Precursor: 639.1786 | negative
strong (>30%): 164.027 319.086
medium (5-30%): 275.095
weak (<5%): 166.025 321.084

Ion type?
[2M-H]-
What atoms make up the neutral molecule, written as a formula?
C16H17ClN2O3
Functional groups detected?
carboxylic acid; amide; benzene ring; indole; piperidine; aryl chloride
Assigned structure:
OC(=O)C1CCCN(C(=O)c2c(Cl)c3ccccc3n2C)C1
What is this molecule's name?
1-(3-chloro-1-methyl-1H-indole-2-carbonyl)piperidine-3-carboxylic acid
Which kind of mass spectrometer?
Bruker timsTOF Pro 2
Energy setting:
20/40/60 eV combined
CCS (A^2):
223.2
